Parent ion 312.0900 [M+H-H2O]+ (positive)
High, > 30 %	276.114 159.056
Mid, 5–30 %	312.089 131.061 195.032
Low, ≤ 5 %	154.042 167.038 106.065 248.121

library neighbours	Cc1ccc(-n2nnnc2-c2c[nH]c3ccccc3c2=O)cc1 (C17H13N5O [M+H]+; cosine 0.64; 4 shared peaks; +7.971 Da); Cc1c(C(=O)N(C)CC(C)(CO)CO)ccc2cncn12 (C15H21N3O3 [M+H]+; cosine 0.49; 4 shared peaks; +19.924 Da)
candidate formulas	C17H16ClN3O2 (+0.6 ppm), C23H11N3 (-6.1 ppm), C10H21ClFN5S2 (+6.7 ppm), C10H19NO11 (-7.7 ppm); 60 CHNOPSFCl formulas within 10 ppm
formula	C17H16ClN3O2
precursor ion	C17H15ClN3O+
fragments	276.114 C17H14N3O+; 159.056 C9H7N2O+; 131.061 C8H7N2+
neutral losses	ClH (hydrogen chloride) to 276.114
groups	alcohol; aniline nitrogen; benzene ring; aryl chloride
smiles	OCc1ccc(Cl)c(NCc2nnc(-c3ccccc3C)o2)c1
instrument	Bruker timsTOF Pro 2
collision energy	20 eV
ccs	167.2
